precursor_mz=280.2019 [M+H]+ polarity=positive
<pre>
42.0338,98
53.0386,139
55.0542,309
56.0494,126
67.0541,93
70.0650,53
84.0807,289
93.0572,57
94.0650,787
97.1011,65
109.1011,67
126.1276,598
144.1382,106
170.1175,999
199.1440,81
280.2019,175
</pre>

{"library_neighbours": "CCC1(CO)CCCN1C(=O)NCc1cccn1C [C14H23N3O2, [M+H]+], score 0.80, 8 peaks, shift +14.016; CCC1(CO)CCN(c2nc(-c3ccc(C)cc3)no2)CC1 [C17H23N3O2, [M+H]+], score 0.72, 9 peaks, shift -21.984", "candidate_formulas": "C15H25N3O2 (-0.2 ppm), C8H25N9S (-2.6 ppm), C10H26ClN7 (+2.9 ppm), C12H26FN3O3 (-4.3 ppm)", "formula": "C15H25N3O2", "smiles": "CCC1(CO)CCN(C(=O)NCc2cccn2C)CC1", "instrument": "Orbitrap ID-X, MSn scans merged into one pseudo-MS2", "collision_energy": "merged NCE 15/20/40/60"}
